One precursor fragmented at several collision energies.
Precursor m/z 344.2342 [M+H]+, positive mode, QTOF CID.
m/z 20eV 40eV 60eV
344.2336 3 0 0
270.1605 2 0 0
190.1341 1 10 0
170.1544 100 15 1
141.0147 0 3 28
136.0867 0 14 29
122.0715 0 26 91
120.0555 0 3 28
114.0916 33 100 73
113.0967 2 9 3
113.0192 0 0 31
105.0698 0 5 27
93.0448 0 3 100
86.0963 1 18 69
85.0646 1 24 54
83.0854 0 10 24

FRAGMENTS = 170.1544 C10H20NO+, 136.0867 C7H10N3+, 122.0715 C6H8N3+, 120.0555 C6H6N3+, 114.0916 C6H12NO+, 105.0698 C8H9+, 86.0963 C5H12N+, 85.0646 C5H9O+
FORMULA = C20H29N3O2
SMILES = n1oc(CN(CC)C2CCOC(C)(C)C2)nc1Cc1ccccc1C
